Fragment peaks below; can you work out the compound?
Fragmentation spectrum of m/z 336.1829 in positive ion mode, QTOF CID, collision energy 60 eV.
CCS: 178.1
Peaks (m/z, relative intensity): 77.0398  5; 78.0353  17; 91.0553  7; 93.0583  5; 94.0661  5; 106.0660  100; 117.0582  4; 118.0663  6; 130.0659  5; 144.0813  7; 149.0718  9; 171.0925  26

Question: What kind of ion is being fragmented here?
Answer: [M+H]+
Question: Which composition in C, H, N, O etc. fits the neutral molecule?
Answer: C19H21N5O
Question: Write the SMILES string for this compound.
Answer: O=C(NCCc1ccccn1)NCCc1ccn(-c2ccccc2)n1
